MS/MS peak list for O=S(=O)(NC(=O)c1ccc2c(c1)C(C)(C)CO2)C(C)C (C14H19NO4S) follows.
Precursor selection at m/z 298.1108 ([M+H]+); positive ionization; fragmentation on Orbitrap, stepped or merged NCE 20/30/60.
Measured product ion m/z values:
{"mz": [79.021, 91.054, 107.049, 117.069, 119.085, 132.057, 133.028, 149.096, 151.038, 175.075, 298.112], "intensity": [33, 84, 26, 23, 24, 31, 105, 52, 26, 999, 42]}
